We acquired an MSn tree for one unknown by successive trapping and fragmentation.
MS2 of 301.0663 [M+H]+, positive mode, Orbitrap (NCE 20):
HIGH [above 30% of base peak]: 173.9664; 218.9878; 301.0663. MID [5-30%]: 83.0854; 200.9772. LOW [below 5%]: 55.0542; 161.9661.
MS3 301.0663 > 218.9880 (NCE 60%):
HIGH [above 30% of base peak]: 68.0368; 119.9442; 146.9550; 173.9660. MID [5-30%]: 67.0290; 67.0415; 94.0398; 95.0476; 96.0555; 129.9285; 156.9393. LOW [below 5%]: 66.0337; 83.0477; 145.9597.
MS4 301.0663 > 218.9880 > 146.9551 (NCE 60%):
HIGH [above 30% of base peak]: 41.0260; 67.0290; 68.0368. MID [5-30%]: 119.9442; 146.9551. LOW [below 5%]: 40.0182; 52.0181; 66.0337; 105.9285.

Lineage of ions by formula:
C11H18BrN4O+ -(C6H10)-> C5H8BrN4O+ -(C2H4N2O)-> C3H4BrN2+
Which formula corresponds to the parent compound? C11H17BrN4O. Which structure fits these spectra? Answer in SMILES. Nc1nn(CC(=O)NC2CCCCC2)cc1Br.
